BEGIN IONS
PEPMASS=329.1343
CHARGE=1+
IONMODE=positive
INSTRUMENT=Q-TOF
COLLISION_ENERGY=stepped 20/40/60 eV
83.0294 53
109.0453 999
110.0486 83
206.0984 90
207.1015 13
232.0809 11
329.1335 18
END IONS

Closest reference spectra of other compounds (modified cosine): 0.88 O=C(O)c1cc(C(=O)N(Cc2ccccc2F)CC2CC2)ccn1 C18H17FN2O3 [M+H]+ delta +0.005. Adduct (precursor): [M+H]+. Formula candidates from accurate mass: C11H20F3N4O2P (-1.7 ppm), C9H21ClN6O5 (+2.5 ppm), C15H21FN2O3S (+4.1 ppm), C13H23F2O5P (+5.8 ppm), C16H14F2N6 (+6.8 ppm); 60 CHNOPSFCl formulas within 10 ppm. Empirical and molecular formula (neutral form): C15H21FN2O3S. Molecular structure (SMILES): CS(=O)(=O)CCNC(=O)N(Cc1ccccc1F)C1CCC1.
